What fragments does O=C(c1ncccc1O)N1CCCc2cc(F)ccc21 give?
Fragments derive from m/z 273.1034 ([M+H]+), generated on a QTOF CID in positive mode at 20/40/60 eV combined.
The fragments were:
# Strong
94.0294, 122.0242 [C6H4NO2+], 124.0563 [C7H7FN+], 152.0876 [C9H11FN+], 273.1039 [C15H14FN2O2+]
# Medium
112.0399
# Weak
66.0347, 97.0451 [C6H6F+], 150.0720 [C9H9FN+]
